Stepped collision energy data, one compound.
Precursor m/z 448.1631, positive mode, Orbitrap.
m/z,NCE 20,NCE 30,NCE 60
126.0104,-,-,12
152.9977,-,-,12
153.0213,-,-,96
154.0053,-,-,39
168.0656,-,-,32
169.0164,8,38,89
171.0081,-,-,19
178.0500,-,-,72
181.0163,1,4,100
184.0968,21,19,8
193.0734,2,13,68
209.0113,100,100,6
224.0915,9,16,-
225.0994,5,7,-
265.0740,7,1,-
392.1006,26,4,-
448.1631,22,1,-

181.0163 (C8H6ClN2O+) becomes the base peak at high energy, while 209.0113 (C9H6ClN2O2+) holds that role at low energy.
- Which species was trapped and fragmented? [M+H]+
- Which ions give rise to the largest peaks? 392.1006 C18H19ClN3O5+, 224.0915 C11H14NO4+, 209.0113 C9H6ClN2O2+, 184.0968 C9H14NO3+, 181.0163 C8H6ClN2O+, 178.0500 C9H8NO3+, 169.0164 C7H6ClN2O+, 168.0656 C8H10NO3+
- MolecularFormula: C22H26ClN3O5
- Proposed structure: c1c(NC(=O)Cn2c3ccc(Cl)cc3c(=O)n2C(C)(C)C)cc(OC)c(OC)c1OC
